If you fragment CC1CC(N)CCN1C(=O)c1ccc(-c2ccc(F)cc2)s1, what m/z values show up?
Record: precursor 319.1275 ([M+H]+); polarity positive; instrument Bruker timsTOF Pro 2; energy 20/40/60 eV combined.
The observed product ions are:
205.012|100 = C11H6FOS+
133.045|63
319.128|8 = C17H20FN2OS+
207.010|6
177.017|4 = C10H6FS+
302.101|4 = C17H17FNOS+
98.097|4 = C6H12N+
CCS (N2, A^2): 175.6
